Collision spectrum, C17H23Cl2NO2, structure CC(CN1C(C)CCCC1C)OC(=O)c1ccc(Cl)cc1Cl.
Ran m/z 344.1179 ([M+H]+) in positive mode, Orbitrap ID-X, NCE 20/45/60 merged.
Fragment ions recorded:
# m/z RelativeIntensity label
55.0542 0.12 C4H7+
58.0651 0.16 C3H8N+
84.0807 0.02 C5H10N+
86.0964 0.05 C5H12N+
97.1012 0.02 C7H13+
154.1591 0.21 C10H20N+
172.9557 1.00 C7H3Cl2O+
230.9976 0.17 C10H9Cl2O2+
344.1177 0.98 C17H24Cl2NO2+
